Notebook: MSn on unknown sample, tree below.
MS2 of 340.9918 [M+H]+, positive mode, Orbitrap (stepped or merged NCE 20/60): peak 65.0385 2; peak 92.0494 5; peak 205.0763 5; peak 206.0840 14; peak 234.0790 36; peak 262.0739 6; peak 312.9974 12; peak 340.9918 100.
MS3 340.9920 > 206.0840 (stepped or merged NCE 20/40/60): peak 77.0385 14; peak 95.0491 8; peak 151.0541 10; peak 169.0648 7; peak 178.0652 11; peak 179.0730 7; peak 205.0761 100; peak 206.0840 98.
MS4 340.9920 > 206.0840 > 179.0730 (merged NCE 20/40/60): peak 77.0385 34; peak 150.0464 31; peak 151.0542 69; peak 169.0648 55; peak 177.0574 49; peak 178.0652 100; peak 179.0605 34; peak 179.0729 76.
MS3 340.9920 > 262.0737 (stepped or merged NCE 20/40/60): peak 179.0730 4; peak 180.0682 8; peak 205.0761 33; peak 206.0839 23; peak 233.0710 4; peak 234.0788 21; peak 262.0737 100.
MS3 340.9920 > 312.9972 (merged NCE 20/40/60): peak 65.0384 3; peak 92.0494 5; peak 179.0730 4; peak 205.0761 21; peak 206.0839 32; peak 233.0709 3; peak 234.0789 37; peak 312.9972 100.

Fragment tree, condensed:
C16H10BrN2O2+ -(Br)-> C16H10N2O2+
C16H10BrN2O2+ -(CO)-> C15H10BrN2O+
Question: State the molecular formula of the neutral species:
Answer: C16H9BrN2O2
Question: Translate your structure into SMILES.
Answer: O=c1oc2ccc(Br)cc2cc1-c1nc2ccccc2[nH]1
